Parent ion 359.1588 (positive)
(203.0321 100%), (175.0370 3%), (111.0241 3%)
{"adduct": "[M+H]+", "candidate_formulas": "C14H23ClN6O3 (-1.4 ppm), C17H21F3N2O3 (+3.1 ppm), C14H22N4O7 (+7.5 ppm), C14H23ClF4N4 (-9.0 ppm); 73 CHNOPSFCl formulas within 10 ppm", "formula": "C17H21F3N2O3", "rdbe": "7", "smiles": "NC(=O)CCC1CCN(C(=O)c2ccc(OCC(F)(F)F)cc2)CC1", "instrument": "Bruker timsTOF Pro 2", "collision_energy": "40 eV", "ccs": "184.9"}
